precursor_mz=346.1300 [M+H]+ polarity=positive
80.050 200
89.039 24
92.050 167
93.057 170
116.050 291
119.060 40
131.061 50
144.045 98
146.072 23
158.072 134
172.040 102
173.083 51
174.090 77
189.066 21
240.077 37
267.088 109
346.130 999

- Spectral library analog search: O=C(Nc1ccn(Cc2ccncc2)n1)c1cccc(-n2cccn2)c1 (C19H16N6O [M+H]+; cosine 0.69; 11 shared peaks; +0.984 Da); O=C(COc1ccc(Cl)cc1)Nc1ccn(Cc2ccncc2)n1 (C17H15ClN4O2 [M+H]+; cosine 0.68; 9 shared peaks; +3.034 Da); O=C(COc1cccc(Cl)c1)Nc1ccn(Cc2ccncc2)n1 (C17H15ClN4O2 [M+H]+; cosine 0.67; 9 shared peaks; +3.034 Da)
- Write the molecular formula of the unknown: C19H15N5O2
- What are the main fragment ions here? 267.088 C14H11N4O2+; 172.040 C10H6NO2+; 158.072 C9H8N3+; 144.045 C9H6NO+; 116.050 C8H6N+; 93.057 C6H7N+; 92.050 C6H6N+; 80.050 C5H6N+
- Substructures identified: amide; benzene ring; pyridine; pyrazole
- Top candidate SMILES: O=C(Nc1cnn(Cc2ccncc2)c1)c1cc(O)nc2ccccc12
- Instrument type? Bruker timsTOF Pro 2
- Collision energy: 20/40/60 eV combined
- Collision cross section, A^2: 179.3
